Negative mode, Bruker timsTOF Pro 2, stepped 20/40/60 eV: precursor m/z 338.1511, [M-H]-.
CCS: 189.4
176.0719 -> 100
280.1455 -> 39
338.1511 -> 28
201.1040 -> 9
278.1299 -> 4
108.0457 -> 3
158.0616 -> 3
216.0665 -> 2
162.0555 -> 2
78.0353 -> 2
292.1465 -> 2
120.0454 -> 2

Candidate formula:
C19H21N3O3
The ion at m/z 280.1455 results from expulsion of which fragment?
C2H2O2
Functional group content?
amide; lactam; benzene ring; pyridine
Predicted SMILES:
O(CC(=O)NC(C)c1cccnc1)c1cccc(N2CCCC2=O)c1
